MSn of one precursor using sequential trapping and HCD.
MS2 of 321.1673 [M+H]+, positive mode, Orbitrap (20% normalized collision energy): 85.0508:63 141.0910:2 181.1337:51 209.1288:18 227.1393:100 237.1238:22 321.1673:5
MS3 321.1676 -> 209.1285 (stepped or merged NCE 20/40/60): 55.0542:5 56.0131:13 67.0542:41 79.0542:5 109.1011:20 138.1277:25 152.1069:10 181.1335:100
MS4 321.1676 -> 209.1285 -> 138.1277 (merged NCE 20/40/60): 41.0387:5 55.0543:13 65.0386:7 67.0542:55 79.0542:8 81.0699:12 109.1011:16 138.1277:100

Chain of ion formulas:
C14H21N6O3+ -(C3H4N4O)-> C11H17N2O2+ -(C2HNO2)-> C9H16N+
Molecular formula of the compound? C14H20N6O3
Best-matching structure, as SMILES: CCC1CCC2(CC1)NC(=O)N(CC(=O)Nc1ncn[nH]1)C2=O
